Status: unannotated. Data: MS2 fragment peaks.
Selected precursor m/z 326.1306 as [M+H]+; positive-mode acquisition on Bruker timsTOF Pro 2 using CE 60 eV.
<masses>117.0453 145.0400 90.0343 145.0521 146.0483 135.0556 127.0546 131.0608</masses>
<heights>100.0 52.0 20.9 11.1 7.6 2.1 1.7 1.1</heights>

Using [M+H]+, the arithmetic 326.1306 - 1.0073 gives 325.1233 Da for M.
Got 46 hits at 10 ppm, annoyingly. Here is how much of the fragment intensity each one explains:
C11H16FN9S -0.1 ppm, 100%
C18H16FN3O2 +2.1 ppm, 100%
C10H15N9O4 -4.2 ppm, 100%
C21H15N3O +5.6 ppm, 100%
No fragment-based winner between C18H16FN3O2 and C10H15N9O4; C18H16FN3O2 is assigned (+2.1 ppm, RDBE 12).
Top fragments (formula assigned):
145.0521 C9H7NO+, loss of C9H10FN2O
145.0400 C8H5N2O+, loss of C10H12FNO
117.0453 C7H5N2+, loss of C11H12FNO2
Assigned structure O=C(c1cccc2[nH]cnc12)N1CC(O)CC1c1cccc(F)c1; molecular formula C18H16FN3O2.
